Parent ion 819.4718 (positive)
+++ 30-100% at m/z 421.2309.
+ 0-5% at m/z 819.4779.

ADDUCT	[2M+Na]+
FORMULA	C20H34N2O6
FRAGMENTS	421.2309 C20H34N2NaO6+
INSTRUMENT	Bruker timsTOF Pro 2
COLLISION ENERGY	20 eV
CCS	287.6
